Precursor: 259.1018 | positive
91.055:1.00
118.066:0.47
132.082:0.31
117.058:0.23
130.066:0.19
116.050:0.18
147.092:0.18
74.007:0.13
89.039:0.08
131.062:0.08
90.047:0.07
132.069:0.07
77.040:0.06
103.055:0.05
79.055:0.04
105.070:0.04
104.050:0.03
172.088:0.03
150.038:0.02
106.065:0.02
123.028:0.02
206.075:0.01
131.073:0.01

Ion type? [M+H]+
Molecular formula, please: C13H14N4S
Product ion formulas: 91.055 C7H7+; 90.047 C7H6+; 89.039 C7H5+; 79.055 C6H7+; 77.040 C6H5+
Which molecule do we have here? 3-{[4-methyl-5-(4-methylphenyl)-4H-1,2,4-triazol-3-yl]sulfanyl}propanenitrile
Structure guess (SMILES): Cc1ccc(-c2nnc(SCCC#N)n2C)cc1
Instrument: Bruker timsTOF Pro 2
Which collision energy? 60 eV
CCS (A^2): 157.6
